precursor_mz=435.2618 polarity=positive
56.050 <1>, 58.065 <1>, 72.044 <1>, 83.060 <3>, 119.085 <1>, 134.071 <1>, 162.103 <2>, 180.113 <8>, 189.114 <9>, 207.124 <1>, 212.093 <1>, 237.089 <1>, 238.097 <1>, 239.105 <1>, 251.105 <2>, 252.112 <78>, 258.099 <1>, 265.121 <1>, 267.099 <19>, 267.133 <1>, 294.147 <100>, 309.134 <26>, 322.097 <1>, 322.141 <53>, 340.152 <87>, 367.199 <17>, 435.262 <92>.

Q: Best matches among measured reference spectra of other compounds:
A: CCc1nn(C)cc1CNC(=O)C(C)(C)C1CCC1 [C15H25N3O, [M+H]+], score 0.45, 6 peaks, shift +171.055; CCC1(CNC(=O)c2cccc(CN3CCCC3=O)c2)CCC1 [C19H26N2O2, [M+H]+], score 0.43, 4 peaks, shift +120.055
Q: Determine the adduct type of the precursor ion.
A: [M+H]+
Q: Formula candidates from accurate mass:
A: C17H35ClF4N6 (-0.6 ppm), C23H30N8O (+0.6 ppm), C13H36F2N10S2 (+2.6 ppm), C28H32F2N2 (+2.7 ppm); 37 CHNOPSFCl formulas within 5 ppm
Q: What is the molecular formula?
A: C23H30N8O
Q: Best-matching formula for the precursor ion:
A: C23H31N8O+
Q: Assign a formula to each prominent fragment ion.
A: 367.199 C18H23N8O+; 322.141 C16H16N7O+; 309.134 C15H15N7O+; 294.147 C15H16N7+; 189.114 C10H13N4+
Q: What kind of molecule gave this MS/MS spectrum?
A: Diazinanes / Piperazines
Q: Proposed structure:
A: c1(Nc2ncc3cc(C(=O)N(C)C)n(C4CCCC4)c3n2)ccc(N2CCNCC2)cn1
Q: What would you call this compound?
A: Ribociclib
Q: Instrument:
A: Orbitrap ID-X
Q: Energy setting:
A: merged NCE 20/45/60
